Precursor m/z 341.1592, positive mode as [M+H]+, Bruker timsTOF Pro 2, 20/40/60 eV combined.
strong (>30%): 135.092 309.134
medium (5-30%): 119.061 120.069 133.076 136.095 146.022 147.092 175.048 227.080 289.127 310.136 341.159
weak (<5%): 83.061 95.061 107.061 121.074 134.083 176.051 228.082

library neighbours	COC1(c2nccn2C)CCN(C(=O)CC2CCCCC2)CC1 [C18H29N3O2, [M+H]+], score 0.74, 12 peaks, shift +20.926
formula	C16H19F3N4O
groups	methoxy; pyridine; piperidine; imidazole; trifluoromethyl
smiles	COC1(c2nccn2C)CCN(c2ccc(C(F)(F)F)cn2)CC1
